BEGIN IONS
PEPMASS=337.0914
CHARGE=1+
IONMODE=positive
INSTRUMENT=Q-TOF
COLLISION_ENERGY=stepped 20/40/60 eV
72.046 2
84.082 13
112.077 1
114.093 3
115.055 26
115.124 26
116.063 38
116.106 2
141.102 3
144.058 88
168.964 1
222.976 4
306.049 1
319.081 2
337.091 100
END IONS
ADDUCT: [M+H]+
NEUTRAL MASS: 336.0837
PRECURSOR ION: C16H22BrN2O+
FORMULA: C16H21BrN2O
NAME: ({1-[2-(4-bromophenyl)cyclopropanecarbonyl]pyrrolidin-3-yl}methyl)(methyl)amine
SMILES: CNCC1CCN(C(=O)C2CC2c2ccc(Br)cc2)C1
